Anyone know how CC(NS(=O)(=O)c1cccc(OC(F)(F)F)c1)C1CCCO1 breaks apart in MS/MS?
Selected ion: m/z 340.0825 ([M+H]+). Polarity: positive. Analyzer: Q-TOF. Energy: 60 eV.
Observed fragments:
strong (> 30 %): 95.0294
medium (5–30 %): 70.0650; 74.0148; 75.0233; 77.0388; 79.0540; 81.0701; 92.0251; 99.0806; 161.0217; 189.0267
weak (≤ 5 %): 68.9950; 69.0703; 123.0350
